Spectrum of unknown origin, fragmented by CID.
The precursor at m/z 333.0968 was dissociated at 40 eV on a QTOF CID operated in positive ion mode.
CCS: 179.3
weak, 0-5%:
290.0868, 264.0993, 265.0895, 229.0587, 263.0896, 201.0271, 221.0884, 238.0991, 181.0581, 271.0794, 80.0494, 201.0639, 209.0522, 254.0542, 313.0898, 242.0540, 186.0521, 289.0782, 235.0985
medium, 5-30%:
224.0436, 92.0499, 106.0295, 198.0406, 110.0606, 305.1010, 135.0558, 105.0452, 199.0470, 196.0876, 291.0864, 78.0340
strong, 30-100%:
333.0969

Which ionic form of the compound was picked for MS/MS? [M+H]+. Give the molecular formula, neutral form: C16H11F3N4O. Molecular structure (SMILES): Cc1ccc(Oc2cc(C(F)(F)F)nc(-c3cccnc3)n2)cn1.
